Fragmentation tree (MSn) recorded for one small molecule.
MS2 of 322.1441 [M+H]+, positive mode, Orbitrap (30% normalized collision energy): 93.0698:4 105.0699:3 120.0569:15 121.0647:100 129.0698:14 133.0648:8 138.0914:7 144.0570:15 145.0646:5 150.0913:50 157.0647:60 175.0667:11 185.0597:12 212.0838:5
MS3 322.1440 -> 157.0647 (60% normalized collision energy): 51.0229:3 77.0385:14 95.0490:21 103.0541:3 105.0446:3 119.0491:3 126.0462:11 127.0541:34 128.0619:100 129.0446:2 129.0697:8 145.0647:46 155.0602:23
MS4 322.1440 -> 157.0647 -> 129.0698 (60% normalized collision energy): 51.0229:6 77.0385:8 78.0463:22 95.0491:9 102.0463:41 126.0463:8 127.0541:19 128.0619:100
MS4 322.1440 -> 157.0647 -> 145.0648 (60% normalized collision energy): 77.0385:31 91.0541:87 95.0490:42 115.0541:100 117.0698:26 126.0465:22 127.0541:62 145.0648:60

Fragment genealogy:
C20H20NO3+ -(C9H11NO2)-> C11H9O+ -(CO)-> C10H9+
C20H20NO3+ -(C9H11NO2)-> C11H9O+ -(C)-> C10H9O+
{"formula": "C20H19NO3", "smiles": "c1cccc2cc(OCC(=O)NCCc3cccc(O)c3)ccc12"}
